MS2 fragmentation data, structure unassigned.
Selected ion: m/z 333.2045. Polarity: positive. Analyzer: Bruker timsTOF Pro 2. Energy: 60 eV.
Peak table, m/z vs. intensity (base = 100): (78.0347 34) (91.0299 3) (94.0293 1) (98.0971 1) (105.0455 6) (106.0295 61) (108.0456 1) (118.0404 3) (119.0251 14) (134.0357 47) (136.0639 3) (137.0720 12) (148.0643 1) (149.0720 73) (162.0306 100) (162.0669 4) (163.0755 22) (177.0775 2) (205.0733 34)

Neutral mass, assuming [M+H]+: 333.2045 - 1.0073 = 332.1972 Da.
Formula: C16H24N6O2, +3.5 ppm, RDBE 8 (one of 25 candidates at 10 ppm).
Explaining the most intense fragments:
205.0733 C9H9N4O2+, loss of C7H16N2
162.0306 C7H4N3O2+, loss of C9H21N3
137.0720 C7H9N2O+, loss of C9H16N4O
134.0357 C6H4N3O+, loss of C10H21N3O
119.0251 C6H3N2O+, loss of C10H22N4O
These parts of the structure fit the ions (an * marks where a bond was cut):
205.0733 *CCNC(=O)c1ccc2n[nH]c(=O)n2c1
162.0306 *C(=O)c1ccc2n[nH]c(=O)n2c1
134.0357 *c1ccc2n[nH]c(=O)n2c1
The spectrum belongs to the C16H24N6O2 compound C1CN(C)C(C)(C)CN1CCNC(=O)c1ccc2n[nH]c(=O)n2c1.
